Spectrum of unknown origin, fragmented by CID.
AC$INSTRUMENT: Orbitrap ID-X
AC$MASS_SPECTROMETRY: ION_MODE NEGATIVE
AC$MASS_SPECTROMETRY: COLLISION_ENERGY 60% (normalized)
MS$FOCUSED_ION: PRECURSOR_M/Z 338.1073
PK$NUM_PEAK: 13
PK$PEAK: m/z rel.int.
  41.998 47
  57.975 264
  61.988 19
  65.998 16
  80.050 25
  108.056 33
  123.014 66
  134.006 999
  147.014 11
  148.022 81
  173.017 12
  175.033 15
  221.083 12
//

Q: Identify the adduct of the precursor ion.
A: [M-H]-
Q: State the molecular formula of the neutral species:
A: C17H17N5OS
Q: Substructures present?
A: urea; benzene ring; thiazole; pyrimidine
Q: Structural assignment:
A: Cc1ncc(NC(=O)N(Cc2nc3ccccc3s2)C2CC2)cn1
Q: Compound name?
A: 3-[(1,3-benzothiazol-2-yl)methyl]-3-cyclopropyl-1-(2-methylpyrimidin-5-yl)urea
